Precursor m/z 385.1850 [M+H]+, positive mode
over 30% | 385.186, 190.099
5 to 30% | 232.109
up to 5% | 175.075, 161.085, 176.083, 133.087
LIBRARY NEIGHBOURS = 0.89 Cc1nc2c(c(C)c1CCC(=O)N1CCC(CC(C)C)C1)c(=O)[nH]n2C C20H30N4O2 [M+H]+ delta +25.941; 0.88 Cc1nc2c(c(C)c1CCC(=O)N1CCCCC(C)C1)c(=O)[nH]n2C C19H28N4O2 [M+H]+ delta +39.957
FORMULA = C18H23F3N4O2
FRAGMENTS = 232.109 C12H14N3O2+
SMILES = Cc1nc2c(c(C)c1CCC(=O)N1CCCC(C(F)(F)F)C1)c(=O)[nH]n2C
INSTRUMENT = Bruker timsTOF Pro 2
COLLISION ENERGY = 20/40/60 eV combined
CCS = 183.5
